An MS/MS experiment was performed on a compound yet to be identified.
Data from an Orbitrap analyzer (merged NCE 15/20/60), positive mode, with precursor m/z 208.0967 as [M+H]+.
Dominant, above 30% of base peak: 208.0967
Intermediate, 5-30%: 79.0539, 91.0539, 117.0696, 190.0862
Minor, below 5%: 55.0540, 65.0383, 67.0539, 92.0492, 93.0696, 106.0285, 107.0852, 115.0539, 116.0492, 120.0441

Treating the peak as [M+H]+ leaves a neutral of 208.0967 - 1.0073 = 207.0894 Da.
Exam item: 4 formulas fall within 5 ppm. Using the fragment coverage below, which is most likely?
C9H15F2NS +0.5 ppm, 27%
C11H13NO3 -0.6 ppm, 100%
C5H14N5O2P +4.4 ppm, 37%
Consensus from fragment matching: C11H13NO3 (-0.6 ppm error, RDBE 6).
Going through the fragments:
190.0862 C11H12NO2+, loss of water (H2O)
116.0492 C8H6N+, loss of C3H8O3
92.0492 C6H6N+, loss of C5H8O3
Answer: C11H13NO3, O=C(O)c1cc2c([nH]c1=O)CCCCC2
